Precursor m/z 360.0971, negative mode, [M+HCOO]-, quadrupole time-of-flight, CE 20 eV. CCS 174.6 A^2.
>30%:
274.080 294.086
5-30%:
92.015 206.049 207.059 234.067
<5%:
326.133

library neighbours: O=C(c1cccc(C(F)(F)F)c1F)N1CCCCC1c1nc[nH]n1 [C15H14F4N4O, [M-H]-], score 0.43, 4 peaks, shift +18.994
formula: C14H13F4N3O
groups: amide; tertiary amine; nitrile; benzene ring; pyrrolidine; trifluoromethyl; aryl fluoride
smiles: N#Cc1ccc(F)c(CN2CC(C(N)=O)C(C(F)(F)F)C2)c1
